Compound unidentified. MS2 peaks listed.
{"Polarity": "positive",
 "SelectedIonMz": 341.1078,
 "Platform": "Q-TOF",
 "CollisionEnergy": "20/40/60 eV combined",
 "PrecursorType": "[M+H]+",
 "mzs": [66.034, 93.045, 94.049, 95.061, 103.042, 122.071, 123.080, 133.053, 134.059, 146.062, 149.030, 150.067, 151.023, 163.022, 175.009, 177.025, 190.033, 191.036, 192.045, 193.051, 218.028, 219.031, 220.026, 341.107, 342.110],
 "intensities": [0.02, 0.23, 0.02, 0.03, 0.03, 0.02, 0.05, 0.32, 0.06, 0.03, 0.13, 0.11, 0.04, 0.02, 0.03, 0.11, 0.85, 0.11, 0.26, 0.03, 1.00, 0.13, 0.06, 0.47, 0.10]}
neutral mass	340.0994
formula	C17H16N4O2S
rdbe	12
smiles	COc1ccc(-c2ncc(C(=O)N(C)Cc3cnccn3)s2)cc1
name	2-(4-methoxyphenyl)-N-methyl-N-[(pyrazin-2-yl)methyl]-1,3-thiazole-5-carboxamide
